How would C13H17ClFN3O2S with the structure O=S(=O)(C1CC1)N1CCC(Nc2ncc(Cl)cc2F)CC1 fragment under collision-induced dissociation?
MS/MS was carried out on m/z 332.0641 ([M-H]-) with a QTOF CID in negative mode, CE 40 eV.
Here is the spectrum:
productMz <- c(105.002, 228.071, 171.013, 151.007, 179.037, 144.997, 164.013, 120.012, 332.065, 199.045, 63.964, 115.030)
height <- c(100, 68, 49, 38, 30, 29, 9, 7, 7, 6, 6, 3)
annotation <- c("C3H5O2S-", "C10H12ClFN3-", "C7H5ClFN2-", "C7H4ClN2-", "C9H8ClN2-", "C5H3ClFN2-", NA, "C3H6NO2S-", "C13H16ClFN3O2S-", "C9H9ClFN2-", "O2S-", "C7H3N2-")
Collision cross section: 174.5
